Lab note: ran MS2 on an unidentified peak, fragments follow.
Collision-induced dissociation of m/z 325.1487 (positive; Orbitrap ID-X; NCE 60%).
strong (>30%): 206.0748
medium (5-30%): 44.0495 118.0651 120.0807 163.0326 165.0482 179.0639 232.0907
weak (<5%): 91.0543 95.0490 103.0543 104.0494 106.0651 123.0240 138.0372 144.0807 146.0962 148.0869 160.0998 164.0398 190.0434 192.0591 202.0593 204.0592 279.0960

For [M+H]+ the neutral molecule weighs 325.1487 - 1.0073 = 324.1414.
Of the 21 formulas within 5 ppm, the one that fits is C18H20N4S (+1.7 ppm, RDBE 11).
Explained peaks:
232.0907 C12H14N3S+, loss of C6H7N
206.0748 C10H12N3S+, loss of C8H9N
165.0482 C8H9N2S+, loss of C10H12N2
163.0326 C8H7N2S+, loss of C10H14N2
120.0807 C8H10N+, loss of C10H11N3S
118.0651 C8H8N+, loss of C10H13N3S
44.0495 C2H6N+, loss of C16H15N3S
Output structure Cc1sc2ncnc(N3CCN(c4ccccc4)CC3)c2c1C, formula C18H20N4S.
